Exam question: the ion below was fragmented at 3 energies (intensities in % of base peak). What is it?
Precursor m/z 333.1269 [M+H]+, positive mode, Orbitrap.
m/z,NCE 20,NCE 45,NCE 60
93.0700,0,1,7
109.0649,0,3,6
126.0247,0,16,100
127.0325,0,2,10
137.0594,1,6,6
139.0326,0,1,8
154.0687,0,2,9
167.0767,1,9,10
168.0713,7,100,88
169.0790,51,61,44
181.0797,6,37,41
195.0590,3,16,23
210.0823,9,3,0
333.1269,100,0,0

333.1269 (C17H21N2O3S+) rules the low-energy spectrum, and 126.0247 (C5H6N2S+) rules the high-energy one.
fragments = 195.0590 C9H11N2OS+; 181.0797 C9H13N2S+; 169.0790 C8H13N2S+; 168.0713 C8H12N2S+; 127.0325 C5H7N2S+; 126.0247 C5H6N2S+
formula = C17H20N2O3S
smiles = COc1ccc(OCC(=O)Nc2nc3c(s2)CC(C)CC3)cc1
name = 2-(4-methoxyphenoxy)-N-(6-methyl-4,5,6,7-tetrahydro-1,3-benzothiazol-2-yl)acetamide
